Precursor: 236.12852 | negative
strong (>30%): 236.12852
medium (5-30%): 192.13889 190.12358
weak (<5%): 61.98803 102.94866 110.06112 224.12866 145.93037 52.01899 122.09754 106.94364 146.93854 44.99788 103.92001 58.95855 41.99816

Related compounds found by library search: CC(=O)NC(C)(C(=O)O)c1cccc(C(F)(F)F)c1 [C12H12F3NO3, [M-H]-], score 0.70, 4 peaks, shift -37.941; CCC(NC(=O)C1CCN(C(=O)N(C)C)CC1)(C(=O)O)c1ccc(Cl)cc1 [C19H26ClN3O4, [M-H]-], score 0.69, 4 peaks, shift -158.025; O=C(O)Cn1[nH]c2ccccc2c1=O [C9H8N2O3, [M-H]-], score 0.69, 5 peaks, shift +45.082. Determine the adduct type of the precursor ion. [M-H]-. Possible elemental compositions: C8H20ClN5O (+0.7 ppm), C7H20N5O2P (+1.4 ppm), C11H21F2NS (-2.0 ppm), C13H19NO3 (-2.9 ppm), C6H16FN7O2 (+3.6 ppm). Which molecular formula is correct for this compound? C13H19NO3. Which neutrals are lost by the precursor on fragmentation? CO2 (carbon dioxide) to 192.13889; CH2O2 (formic acid (or H2O + CO)) to 190.12358. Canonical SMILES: O=C(O)C1(C(=O)N2CC3CCCCC3C2)CC1. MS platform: Orbitrap ID-X. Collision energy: NCE 20/30/60 merged.
